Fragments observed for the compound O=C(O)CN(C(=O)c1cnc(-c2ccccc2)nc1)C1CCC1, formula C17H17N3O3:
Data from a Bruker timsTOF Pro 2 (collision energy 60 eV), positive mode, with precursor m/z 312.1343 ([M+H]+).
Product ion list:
78.0347|25;
80.0504|22;
81.0463|23;
104.0504|100;
128.0505|64;
155.0615|55;
156.0683|30;
183.0565|22
